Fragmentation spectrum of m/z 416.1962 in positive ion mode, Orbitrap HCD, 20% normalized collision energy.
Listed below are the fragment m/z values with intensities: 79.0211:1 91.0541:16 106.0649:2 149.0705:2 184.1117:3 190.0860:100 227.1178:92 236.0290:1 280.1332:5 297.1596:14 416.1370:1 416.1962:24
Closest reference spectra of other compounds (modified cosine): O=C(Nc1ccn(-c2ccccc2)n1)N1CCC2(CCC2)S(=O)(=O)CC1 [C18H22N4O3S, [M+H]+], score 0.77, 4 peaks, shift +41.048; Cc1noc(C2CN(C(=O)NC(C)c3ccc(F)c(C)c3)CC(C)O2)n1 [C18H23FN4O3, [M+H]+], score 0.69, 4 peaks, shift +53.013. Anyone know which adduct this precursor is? [M+H]+. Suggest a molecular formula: C25H25N3O3. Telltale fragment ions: 91.0541 = benzyl/tropylium. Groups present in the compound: lactam; methoxy; urea; benzene ring. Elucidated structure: COc1ccc(N2CC(NC(=O)N(Cc3ccccc3)c3ccccc3)CC2=O)cc1.
